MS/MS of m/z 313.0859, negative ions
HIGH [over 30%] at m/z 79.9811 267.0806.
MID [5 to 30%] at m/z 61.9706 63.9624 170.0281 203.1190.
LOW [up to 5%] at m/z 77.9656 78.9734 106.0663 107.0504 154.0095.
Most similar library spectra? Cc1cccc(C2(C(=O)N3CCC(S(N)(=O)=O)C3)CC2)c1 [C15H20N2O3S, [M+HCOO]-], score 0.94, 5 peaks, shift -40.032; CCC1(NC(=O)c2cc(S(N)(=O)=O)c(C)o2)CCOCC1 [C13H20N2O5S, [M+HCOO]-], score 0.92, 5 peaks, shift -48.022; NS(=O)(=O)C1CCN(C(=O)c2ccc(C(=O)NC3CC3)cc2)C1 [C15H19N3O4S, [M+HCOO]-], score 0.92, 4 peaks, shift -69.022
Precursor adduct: [M+HCOO]-
Which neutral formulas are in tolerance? C12H16N2O3S (-1.7 ppm), C12H13F5O (-3.6 ppm), C13H17O4P (+4.7 ppm); 14 CHNOPSFCl formulas within 5 ppm
Which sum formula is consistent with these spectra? C12H16N2O3S
What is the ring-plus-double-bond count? 6
Please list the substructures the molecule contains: amide, sulfonamide, benzene ring
Structure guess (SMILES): c1cc(C)cc(C(=O)NCC2CC2)c1S(N)(=O)=O
Which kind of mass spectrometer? Orbitrap ID-X, MSn scans merged into one pseudo-MS2
CE: merged NCE 15/20/40/60
